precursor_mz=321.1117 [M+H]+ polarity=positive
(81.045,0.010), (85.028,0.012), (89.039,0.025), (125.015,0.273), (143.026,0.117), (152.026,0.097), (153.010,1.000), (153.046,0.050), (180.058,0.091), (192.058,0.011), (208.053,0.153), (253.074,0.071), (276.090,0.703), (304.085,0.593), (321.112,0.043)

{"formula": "C15H17ClN4O2", "smiles": "Cc1cc(C(=O)NC(C)(Cn2cccn2)C(N)=O)ccc1Cl", "instrument": "Orbitrap ID-X", "collision_energy": "merged NCE 15/20/60"}
